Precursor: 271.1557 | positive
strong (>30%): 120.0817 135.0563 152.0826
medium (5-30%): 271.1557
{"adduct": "[M+H]+", "formula": "C15H18N4O", "name": "N-[2-(3-methylpyridin-4-yl)ethyl]-5H,6H,7H-pyrrolo[1,2-a]imidazole-2-carboxamide", "smiles": "Cc1cnccc1CCNC(=O)c1cn2c(n1)CCC2", "instrument": "Bruker timsTOF Pro 2", "collision_energy": "20 eV", "ccs": "166.1"}
